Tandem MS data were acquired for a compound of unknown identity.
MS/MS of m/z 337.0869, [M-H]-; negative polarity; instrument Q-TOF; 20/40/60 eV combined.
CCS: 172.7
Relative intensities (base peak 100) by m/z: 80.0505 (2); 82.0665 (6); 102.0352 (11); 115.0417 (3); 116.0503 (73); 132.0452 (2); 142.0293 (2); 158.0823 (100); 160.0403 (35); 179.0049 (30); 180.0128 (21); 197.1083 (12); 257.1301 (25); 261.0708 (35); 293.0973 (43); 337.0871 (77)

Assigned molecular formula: C15H18N2O5S. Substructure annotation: carboxylic acid, methoxy, nitrile, sulfonamide, benzene ring, pyrrolidine. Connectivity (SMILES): COCC1(C(=O)O)CCCN1S(=O)(=O)Cc1cccc(C#N)c1. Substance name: 1-[(3-cyanophenyl)methanesulfonyl]-2-(methoxymethyl)pyrrolidine-2-carboxylic acid.
